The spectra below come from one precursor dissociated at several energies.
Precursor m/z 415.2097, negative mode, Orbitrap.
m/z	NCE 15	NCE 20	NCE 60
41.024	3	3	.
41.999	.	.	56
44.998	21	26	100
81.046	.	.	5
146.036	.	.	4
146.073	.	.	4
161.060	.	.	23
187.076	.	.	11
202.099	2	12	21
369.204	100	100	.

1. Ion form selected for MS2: [M+HCOO]-
2. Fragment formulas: 369.204 C19H25N6O2-, 202.099 C11H12N3O-, 41.999 CNO-
3. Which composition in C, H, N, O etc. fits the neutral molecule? C19H26N6O2
4. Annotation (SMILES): Cc1nn(C)c(C)c1CC(=O)NC1CC(=O)N(C2CC2)C1c1ccnn1C
